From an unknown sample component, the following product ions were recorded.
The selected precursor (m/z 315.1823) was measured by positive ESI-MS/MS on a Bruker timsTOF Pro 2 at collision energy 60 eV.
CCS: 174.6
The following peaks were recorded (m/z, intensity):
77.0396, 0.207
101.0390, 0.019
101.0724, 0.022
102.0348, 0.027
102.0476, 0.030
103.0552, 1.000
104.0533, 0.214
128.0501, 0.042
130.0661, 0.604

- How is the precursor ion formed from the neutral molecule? [M+H]+
- Calculate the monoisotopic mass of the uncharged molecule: 314.1743
- The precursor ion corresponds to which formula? C17H23N4O2+
- Product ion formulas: 130.0661 C9H8N+, 128.0501 C9H6N+, 103.0552 C8H7+, 102.0476 C8H6+, 77.0396 C6H5+
- Fragment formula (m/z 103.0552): C8H7+
- Assign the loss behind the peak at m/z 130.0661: C8H15N3O2
- Is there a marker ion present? 77.0396 = phenyl
- Proposed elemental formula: C17H22N4O2
- DBE: 9
- Substructures: amide; lactam; tertiary amine; nitrile; benzene ring; piperazine
- 2D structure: CCN(CC(=O)N1CCNC(=O)C1)C(C)c1ccc(C#N)cc1
